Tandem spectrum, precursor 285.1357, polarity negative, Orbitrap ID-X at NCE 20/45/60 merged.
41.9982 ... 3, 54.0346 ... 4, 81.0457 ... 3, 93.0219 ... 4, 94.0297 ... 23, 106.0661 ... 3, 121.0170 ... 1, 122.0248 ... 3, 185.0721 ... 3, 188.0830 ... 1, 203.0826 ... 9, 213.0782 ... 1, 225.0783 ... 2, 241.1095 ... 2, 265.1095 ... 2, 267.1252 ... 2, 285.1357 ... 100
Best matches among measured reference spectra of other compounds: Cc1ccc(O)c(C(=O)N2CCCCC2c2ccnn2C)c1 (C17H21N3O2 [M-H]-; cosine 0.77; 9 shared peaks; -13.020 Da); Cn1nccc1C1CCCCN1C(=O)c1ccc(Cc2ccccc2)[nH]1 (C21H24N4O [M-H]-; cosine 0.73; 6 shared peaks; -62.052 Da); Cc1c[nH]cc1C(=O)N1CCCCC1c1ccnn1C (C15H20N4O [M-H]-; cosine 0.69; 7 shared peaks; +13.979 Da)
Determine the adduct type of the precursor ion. [M-H]-
Provide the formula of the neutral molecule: C15H18N4O2
Fragmentation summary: 203.0826 C11H11N2O2-; 185.0721 C11H9N2O-; 94.0297 C5H4NO-; 93.0219 C5H3NO-; 81.0457 C4H5N2-; 54.0346 C3H4N-; 41.9982 CNO-
Assigned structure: Cn1nccc1C1CCCCN1C(=O)c1ccc[nH]c1=O
What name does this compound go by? 3-[2-(1-methyl-1H-pyrazol-5-yl)piperidine-1-carbonyl]pyridin-2-ol
